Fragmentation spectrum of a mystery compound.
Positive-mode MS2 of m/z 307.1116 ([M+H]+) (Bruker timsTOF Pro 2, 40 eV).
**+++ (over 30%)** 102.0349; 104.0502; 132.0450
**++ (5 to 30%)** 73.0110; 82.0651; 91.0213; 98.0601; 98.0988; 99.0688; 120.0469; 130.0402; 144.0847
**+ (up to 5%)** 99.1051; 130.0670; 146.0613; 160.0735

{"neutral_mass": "306.1038", "precursor_ion": "C15H19N2O3S+", "formula": "C15H18N2O3S", "rdbe": "8", "smiles": "CC1CN(C(=O)COc2ccc(C#N)cc2)CC(C)S1=O", "name": "4-[2-(2,6-dimethyl-1-oxo-1lambda4-thiomorpholin-4-yl)-2-oxoethoxy]benzonitrile"}
